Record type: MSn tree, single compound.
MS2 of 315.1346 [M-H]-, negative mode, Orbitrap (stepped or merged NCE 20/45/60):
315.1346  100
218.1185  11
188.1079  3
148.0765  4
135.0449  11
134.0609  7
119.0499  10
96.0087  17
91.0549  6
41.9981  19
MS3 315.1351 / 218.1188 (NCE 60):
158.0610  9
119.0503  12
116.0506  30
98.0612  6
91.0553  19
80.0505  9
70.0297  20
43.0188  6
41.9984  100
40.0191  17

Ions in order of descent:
C17H19N2O4-, minus C4H3NO2 gives C13H16NO2-
Formula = C17H20N2O4
Name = 3-({4-[(2R)-2-(hydroxymethyl)pyrrolidine-1-carbonyl]phenyl}methyl)pyrrolidine-2,5-dione
Smiles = N1C(=O)CC(Cc2ccc(C(=O)N3CCCC3CO)cc2)C1=O
